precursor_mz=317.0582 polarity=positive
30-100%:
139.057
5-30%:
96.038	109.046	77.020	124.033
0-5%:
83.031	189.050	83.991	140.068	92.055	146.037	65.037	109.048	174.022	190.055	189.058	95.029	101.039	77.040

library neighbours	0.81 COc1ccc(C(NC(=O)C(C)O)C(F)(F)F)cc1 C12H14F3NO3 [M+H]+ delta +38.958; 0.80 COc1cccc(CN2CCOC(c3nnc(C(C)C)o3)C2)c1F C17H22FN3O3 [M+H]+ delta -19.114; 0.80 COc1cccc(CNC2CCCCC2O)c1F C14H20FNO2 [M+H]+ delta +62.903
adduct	[M+H]+
neutral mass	316.0493
candidate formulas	C21H7F3 (+3.0 ppm), C13H11F3N2O2S (+5.0 ppm), C14H10FN4O2P (-5.1 ppm); 82 CHNOPSFCl formulas within 10 ppm
formula	C13H11F3N2O2S
fragments	190.055 C10H10N2S+, 65.037 C5H5+
smiles	COc1ccc(C(NC(=O)c2cscn2)C(F)(F)F)cc1
instrument	Bruker timsTOF Pro 2
collision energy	60 eV
